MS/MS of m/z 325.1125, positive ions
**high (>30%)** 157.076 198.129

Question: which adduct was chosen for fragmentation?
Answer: [M+H]+
Question: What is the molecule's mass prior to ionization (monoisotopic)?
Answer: 324.1045
Question: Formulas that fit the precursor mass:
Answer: C14H23ClFO3P (-1.6 ppm), C11H15F3N4O4 (+2.1 ppm), C17H16N4OS (+2.3 ppm), C10H19F3O8 (+6.2 ppm), C8H15F2N8O2P (+8.8 ppm); 63 CHNOPSFCl formulas within 10 ppm
Question: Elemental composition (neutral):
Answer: C17H16N4OS
Question: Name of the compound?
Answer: 2-cyclopropyl-N-{[4-(1H-pyrazol-5-yl)phenyl]methyl}-1,3-thiazole-5-carboxamide
Question: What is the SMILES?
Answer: O=C(NCc1ccc(-c2ccn[nH]2)cc1)c1cnc(C2CC2)s1
Question: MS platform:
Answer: Bruker timsTOF Pro 2
Question: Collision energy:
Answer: 20 eV
Question: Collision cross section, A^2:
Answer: 204.9
